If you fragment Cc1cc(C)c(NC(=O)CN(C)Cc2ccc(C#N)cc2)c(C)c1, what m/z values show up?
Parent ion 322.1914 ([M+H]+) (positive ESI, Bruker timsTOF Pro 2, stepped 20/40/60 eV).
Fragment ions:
- > 30 %: 116.0507 159.0930
- 5–30 %: 89.0399 322.1919
Collision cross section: 184.6
